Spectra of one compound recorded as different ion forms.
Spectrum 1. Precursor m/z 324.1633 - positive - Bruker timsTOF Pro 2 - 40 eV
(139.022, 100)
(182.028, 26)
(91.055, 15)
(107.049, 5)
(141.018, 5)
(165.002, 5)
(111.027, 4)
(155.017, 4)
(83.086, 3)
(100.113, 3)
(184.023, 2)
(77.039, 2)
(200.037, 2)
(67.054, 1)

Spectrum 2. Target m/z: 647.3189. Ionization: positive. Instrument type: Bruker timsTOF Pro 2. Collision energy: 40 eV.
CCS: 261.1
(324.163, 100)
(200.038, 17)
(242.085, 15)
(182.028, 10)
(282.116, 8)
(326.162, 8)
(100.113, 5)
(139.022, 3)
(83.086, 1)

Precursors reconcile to 323.1560 from 324.1633 as [M+H]+, 323.1558 from 647.3189 as [2M+H]+.
Formula	C17H25NO3S
Fragments	from the [2M+H]+ precursor, 324.163 C17H26NO3S+, 282.116 C14H20NO3S+, 242.085 C11H16NO3S+, 200.038 C8H10NO3S+, 182.028 C8H8NO2S+
Smiles	CC(C)S(=O)(=O)c1ccc(CC(=O)NCC2(C)CCC2)cc1
